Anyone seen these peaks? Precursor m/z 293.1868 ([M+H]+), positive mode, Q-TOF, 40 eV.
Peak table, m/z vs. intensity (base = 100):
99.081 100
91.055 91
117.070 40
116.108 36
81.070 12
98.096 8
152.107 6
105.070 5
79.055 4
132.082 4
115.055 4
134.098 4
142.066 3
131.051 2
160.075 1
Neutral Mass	292.1787
Precursor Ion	C16H25N2O3+
Fragments	117.070 C9H9+, 99.081 C6H11O+, 91.055 C7H7+
Diagnostic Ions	91.055 = benzyl/tropylium
Formula	C16H24N2O3
Rdbe	6
Groups	alcohol, urea, benzene ring
Smiles	C1COC(C(C)NC(=O)NC(CO)Cc2ccccc2)C1
